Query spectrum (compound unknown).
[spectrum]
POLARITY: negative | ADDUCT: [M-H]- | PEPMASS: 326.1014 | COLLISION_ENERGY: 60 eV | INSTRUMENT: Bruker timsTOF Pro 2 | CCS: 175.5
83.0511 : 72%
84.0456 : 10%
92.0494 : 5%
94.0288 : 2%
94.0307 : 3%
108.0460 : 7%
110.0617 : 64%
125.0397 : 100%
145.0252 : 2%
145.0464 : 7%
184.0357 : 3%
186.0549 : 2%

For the [M-H]- case the neutral comes to 326.1014 + 1.0073 = 327.1087 Da.
Only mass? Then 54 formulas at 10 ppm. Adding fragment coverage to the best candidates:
C9H16F3N7OS -0.7 ppm, 100%
C16H16F3NO3 +1.4 ppm, 100%
C11H14FN7O4 -1.4 ppm, 100%
C14H13N7O3 +2.1 ppm, 100%
Fragment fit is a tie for C16H16F3NO3 and C14H13N7O3. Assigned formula C16H16F3NO3 (+1.4 ppm, RDBE 8).
Assigned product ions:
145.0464 C10H6F-, loss of C6H9F2NO3
125.0397 C10H5-, loss of C6H10F3NO3
110.0617 C6H8NO-, loss of C10H7F3O2
108.0460 C6H6NO-, loss of C10H9F3O2
92.0494 C6H6N-, loss of C10H9F3O3
84.0456 C4H6NO-, loss of C12H9F3O2
83.0511 C5H7O-, loss of C11H8F3NO2
Correct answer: O=C(O)C1(C(=O)N2CCC(c3cccc(C(F)(F)F)c3)C2)CC1 with formula C16H16F3NO3
